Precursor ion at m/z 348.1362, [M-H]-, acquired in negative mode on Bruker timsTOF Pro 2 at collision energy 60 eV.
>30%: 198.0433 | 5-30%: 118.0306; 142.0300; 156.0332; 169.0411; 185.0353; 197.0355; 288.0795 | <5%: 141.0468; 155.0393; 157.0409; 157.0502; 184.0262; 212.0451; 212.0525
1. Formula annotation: C20H19N3O3
2. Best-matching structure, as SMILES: CC(O)CN(Cc1nc2c(oc3ccccc32)c(=O)[nH]1)c1ccccc1
